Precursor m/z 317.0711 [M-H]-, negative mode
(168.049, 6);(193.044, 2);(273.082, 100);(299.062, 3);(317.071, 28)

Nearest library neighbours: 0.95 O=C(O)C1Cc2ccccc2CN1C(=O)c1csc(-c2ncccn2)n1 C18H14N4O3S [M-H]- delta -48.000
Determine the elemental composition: C14H14N4O3S
Give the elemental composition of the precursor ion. C14H13N4O3S-
Assigned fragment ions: 299.062 C14H11N4O2S-; 273.082 C13H13N4OS-
SMILES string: C(=O)(O)C1CCCCN1C(=O)c1csc(-c2ncccn2)n1
Instrument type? Bruker timsTOF Pro 2
Which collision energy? 20 eV
Collision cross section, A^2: 241.9
